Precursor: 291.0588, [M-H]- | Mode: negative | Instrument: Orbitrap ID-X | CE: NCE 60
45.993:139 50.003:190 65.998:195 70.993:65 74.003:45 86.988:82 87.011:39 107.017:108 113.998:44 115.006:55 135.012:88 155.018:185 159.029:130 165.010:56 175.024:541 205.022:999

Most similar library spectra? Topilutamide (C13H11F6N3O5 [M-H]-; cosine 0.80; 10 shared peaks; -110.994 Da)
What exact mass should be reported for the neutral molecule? 292.0671
Which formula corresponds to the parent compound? C11H11F3N2O4
Major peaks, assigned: 159.029 C7H4F3N-; 87.011 C6HN-; 74.003 C5N-; 65.998 C3NO-; 50.003 C3N-; 45.993 NO2-
What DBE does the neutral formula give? 6
Compound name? Hydroxyflutamide
Structural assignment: CC(C)(O)C(=O)Nc1ccc([N+](=O)[O-])c(C(F)(F)F)c1
